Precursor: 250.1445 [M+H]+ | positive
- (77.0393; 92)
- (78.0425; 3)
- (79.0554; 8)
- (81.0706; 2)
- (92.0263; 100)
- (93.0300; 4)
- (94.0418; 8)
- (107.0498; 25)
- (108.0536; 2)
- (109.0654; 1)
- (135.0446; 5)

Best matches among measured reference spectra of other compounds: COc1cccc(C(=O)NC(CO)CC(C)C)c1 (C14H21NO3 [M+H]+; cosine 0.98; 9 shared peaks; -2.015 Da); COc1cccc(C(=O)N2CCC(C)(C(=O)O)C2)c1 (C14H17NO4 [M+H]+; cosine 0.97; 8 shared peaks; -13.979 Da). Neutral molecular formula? C14H19NO3. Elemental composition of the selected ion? C14H20NO3+. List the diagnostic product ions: 135.0446 = methylenedioxybenzyl or methoxybenzoyl, 77.0393 = phenyl. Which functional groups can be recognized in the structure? amide; alcohol; methoxy; benzene ring. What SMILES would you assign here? COc1cccc(C(=O)NC2CCCC2CO)c1. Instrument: Bruker timsTOF Pro 2. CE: 60 eV. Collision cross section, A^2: 158.9.
